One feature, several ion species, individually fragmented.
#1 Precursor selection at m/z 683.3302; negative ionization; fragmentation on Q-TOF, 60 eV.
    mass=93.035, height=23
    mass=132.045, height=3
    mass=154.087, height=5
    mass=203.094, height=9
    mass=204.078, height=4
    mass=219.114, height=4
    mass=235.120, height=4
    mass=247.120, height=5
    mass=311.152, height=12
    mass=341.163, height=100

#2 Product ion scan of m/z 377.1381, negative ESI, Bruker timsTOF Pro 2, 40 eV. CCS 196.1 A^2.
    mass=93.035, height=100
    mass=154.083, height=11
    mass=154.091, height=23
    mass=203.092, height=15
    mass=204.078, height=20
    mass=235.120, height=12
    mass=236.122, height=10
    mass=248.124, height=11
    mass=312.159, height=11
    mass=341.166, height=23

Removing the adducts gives 342.1687 from 683.3302 as [2M-H]-, 342.1687 from 377.1381 as [M+Cl]-.
formula	C18H22N4O3
fragments	from the [M+Cl]- precursor, 312.159 C17H20N4O2-; 235.120 C11H15N4O2-; 204.078 C10H10N3O2-; 203.092 C10H11N4O-; 93.035 C6H5O-
smiles	O=C(NCc1nc(COc2ccccc2)n[nH]1)C1CC12CCOCC2
